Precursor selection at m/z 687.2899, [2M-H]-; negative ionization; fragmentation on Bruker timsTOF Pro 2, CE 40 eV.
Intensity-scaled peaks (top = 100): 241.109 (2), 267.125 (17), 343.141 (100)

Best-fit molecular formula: C17H20N4O4
Structure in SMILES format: COCCn1cc2c(n1)C(NC(=O)c1cncc(C(=O)O)c1)CCC2
